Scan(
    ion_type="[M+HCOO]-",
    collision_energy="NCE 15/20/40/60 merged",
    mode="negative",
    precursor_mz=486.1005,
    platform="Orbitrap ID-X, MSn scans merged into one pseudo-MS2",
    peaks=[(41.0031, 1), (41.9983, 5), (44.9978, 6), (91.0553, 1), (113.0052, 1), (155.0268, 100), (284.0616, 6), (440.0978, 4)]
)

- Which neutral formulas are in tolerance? C21H20ClN5O2S (-0.7 ppm), C13H18F3N7O5S (-4.4 ppm), C18H18ClF6N3O (-4.4 ppm); 132 CHNOPSFCl formulas within 5 ppm
- State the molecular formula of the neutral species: C21H20ClN5O2S
- Annotated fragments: 284.0616 C13H10N5OS-, 155.0268 C8H8ClO-, 41.9983 CNO-
- Substructures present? amide, benzene ring, aryl chloride
- Translate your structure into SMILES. Cc1cc(C)c(OCC(=O)NCc2ccc(-c3nn4c(C)nnc4s3)cc2)c(Cl)c1
